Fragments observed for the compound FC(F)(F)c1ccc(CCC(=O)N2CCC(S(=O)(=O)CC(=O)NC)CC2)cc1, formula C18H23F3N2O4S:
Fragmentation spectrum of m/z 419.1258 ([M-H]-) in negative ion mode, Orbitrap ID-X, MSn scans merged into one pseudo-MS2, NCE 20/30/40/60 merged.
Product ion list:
41.0031|0.09 "C2HO-"; 63.9623|0.28 "O2S-"; 64.9702|0.16 "HO2S-"; 72.0454|1.00 "C3H6NO-"; 78.9855|0.35 "CH3O2S-"; 93.9967|0.41 "CH4NO2S-"; 136.0067|0.91; 419.1258|0.41 "C18H22F3N2O4S-"
